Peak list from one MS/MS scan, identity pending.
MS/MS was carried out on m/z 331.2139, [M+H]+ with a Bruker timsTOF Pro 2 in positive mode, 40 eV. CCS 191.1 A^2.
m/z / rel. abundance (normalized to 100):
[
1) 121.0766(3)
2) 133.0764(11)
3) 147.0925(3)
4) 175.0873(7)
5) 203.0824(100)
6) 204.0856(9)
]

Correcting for [M+H]+, the parent compound comes out at 331.2139 - 1.0073 = 330.2066 Da.
Filtering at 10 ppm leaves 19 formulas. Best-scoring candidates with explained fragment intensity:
C11H26N10S +1.1 ppm, 88%
C9H28FN8O2P +2.8 ppm, 81%
C18H26N4O2 +3.2 ppm, 93%
C15H30ClF3N2 +5.0 ppm, 76%
C13H27ClN8 +5.8 ppm, 83%
Most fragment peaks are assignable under C18H26N4O2, so it is kept (+3.2 ppm, RDBE 8).
Reading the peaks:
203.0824 C11H11N2O2+, loss of C7H16N2
175.0873 C10H11N2O+, loss of C8H16N2O
133.0764 C8H9N2+, loss of C10H18N2O2
Structural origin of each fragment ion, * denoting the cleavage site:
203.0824 *C(=O)c1ccc2c(c1)NC(=O)CCN2C
175.0873 *c1ccc2c(c1)NC(=O)CCN2C
The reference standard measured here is 5-methyl-8-(4-propylpiperazine-1-carbonyl)-2,3,4,5-tetrahydro-1H-1,5-benzodiazepin-2-one, C18H26N4O2, CCCN1CCN(C(=O)c2ccc3c(c2)NC(=O)CCN3C)CC1.
